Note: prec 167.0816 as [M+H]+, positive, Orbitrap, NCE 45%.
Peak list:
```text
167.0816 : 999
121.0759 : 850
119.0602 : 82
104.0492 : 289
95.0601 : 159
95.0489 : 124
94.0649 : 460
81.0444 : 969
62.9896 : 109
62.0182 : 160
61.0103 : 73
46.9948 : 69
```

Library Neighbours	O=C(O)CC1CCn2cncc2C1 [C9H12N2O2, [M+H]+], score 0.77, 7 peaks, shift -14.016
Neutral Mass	166.0742
Formula	C8H10N2O2
Fragments	121.0759 C7H9N2+; 104.0492 C7H6N+; 95.0601 C5H7N2+; 94.0649 C6H8N+; 81.0444 C4H5N2+
Neutral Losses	CH2O2 (formic acid (or H2O + CO)) to 121.0759
Rdbe	5
Smiles	O=C(O)C1CCn2cncc2C1
